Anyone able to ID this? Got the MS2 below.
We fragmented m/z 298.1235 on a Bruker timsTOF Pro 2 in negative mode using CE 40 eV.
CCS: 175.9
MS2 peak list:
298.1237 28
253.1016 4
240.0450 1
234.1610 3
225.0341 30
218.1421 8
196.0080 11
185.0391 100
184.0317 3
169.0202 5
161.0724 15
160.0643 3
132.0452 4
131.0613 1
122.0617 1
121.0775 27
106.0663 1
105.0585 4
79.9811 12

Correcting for [M-H]-, the parent compound comes out at 298.1235 + 1.0073 = 299.1308 Da.
Note: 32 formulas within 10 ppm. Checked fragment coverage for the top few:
C11H15F2N7O +0.5 ppm, 82%
C21H17NO -0.8 ppm, 64%
C13H21N3O3S +1.4 ppm, 100%
C8H22ClN7OS +4.2 ppm, 70%
C14H14FN7 +4.4 ppm, 74%
With C13H21N3O3S, the peak at m/z 79.9811 becomes H2NO2S-; with C11H15F2N7O it stays unassigned.
Most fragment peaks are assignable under C13H21N3O3S, so it is kept (+1.4 ppm, RDBE 5).
Explained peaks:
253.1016 C12H17N2O2S-, loss of formamide (or NH3 + CO) (CH3NO)
225.0341 C9H9N2O3S-, loss of C4H11N
218.1421 C13H18N2O-, loss of H2NO2S
196.0080 C8H6NO3S-, loss of C5H14N2
185.0391 C7H9N2O2S-, loss of C6H11NO
169.0202 C7H7NO2S-, loss of C6H13N2O
161.0724 C9H9N2O-, loss of C4H11NO2S
132.0452 C8H6NO-, loss of C5H14N2O2S
79.9811 H2NO2S-, loss of C13H18N2O
The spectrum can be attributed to (2S)-2-amino-3,3-dimethyl-N-(3-methyl-5-sulfamoylphenyl)butanamide, C13H21N3O3S, Cc1cc(NC(=O)C(N)C(C)(C)C)cc(S(N)(=O)=O)c1.
